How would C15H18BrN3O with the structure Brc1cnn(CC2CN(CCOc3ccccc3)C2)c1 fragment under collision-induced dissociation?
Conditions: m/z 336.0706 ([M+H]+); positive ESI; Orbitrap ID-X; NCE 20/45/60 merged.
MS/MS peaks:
weak:
95.0489 133.0648 184.9710
medium:
44.0495 57.0572 91.0541 93.0697 121.0647 201.0023
strong:
56.0494 150.0913 336.0704
